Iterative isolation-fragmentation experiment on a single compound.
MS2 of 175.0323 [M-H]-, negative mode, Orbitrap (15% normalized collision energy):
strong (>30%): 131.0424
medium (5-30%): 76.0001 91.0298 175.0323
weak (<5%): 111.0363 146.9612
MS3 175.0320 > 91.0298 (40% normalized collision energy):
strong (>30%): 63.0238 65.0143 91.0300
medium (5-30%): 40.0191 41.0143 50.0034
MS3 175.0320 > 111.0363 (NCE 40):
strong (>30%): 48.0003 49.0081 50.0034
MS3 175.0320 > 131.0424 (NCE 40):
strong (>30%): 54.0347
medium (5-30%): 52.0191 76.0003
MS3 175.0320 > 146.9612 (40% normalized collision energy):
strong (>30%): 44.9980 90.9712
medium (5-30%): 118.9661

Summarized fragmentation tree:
C6H5F2N2O2- -(CH2F2O2)-> C5H3N2-
C6H5F2N2O2- -(CHFO2)-> C5H4FN2-
C6H5F2N2O2- -(CO2)-> C5H5F2N2-
Elemental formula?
C6H6F2N2O2
Structure, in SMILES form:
Cn1cc(C(=O)O)c(C(F)F)n1
Compound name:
3-(DIFLUOROMETHYL)-1-METHYL-1H-PYRAZOLE-4-CARBOXYLIC ACID
